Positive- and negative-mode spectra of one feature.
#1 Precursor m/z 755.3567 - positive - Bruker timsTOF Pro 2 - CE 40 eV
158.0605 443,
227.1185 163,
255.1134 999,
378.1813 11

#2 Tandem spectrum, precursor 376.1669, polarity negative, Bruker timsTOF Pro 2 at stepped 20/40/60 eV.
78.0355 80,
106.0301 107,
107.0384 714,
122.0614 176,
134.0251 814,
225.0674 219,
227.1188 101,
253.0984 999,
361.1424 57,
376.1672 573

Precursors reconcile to 377.1747 from 755.3567 as [2M+H]+; 377.1742 from 376.1669 as [M-H]-.
Formula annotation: C22H23N3O3
Formula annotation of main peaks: from the [2M+H]+ precursor, 255.1134 C15H15N2O2+, 227.1185 C14H15N2O+, 158.0605 C10H8NO+
What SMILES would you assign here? N(C(=O)C1CCCN1C(=O)c1cn(C)c2ccccc12)c1ccc(OC)cc1
